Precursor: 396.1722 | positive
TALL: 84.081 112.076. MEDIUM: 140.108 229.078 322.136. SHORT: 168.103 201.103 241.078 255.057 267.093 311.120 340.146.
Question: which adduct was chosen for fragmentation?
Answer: [M+H]+
Question: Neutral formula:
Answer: C22H22FN3O3
Question: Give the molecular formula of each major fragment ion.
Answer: 229.078 C13H10FN2O+; 112.076 C6H10NO+; 84.081 C5H10N+
Question: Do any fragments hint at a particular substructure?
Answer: 84.081 = tetrahydropyridinium (piperidine type)
Question: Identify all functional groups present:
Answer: amide, benzene ring, piperidine, aryl fluoride
Question: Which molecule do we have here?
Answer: N-[2-(4-fluorophenyl)-1,3-benzoxazol-6-yl]-1-propanoylpiperidine-3-carboxamide
Question: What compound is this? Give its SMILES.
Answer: c1(F)ccc(-c2nc3ccc(NC(=O)C4CCCN(C(=O)CC)C4)cc3o2)cc1
Question: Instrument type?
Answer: Bruker timsTOF Pro 2
Question: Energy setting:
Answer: 40 eV
Question: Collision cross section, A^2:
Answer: 200.6
